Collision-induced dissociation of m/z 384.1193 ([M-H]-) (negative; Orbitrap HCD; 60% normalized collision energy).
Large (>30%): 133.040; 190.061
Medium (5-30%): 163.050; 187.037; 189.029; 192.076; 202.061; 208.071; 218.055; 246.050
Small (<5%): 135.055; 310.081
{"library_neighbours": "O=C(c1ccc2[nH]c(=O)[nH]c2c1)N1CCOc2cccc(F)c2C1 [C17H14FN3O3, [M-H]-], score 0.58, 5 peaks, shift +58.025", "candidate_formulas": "C16H23ClF3NO4 (-0.5 ppm), C13H20N7O5P (+0.6 ppm), C19H19N3O6 (-2.1 ppm), C9H23ClF3N7O2S (-2.3 ppm); 59 CHNOPSFCl formulas within 5 ppm", "formula": "C19H19N3O6", "fragments": "246.050 C11H8N3O4-, 208.071 C9H10N3O3-, 202.061 C10H8N3O2-, 192.076 C9H10N3O2-, 190.061 C9H8N3O2-, 189.029 C9H5N2O3-, 163.050 C8H7N2O2-, 133.040 C7H5N2O-", "smiles": "COc1cccc(C2C3=C(COC3=O)Nc3c2c(=O)n(C)c(=O)n3C)c1OC"}
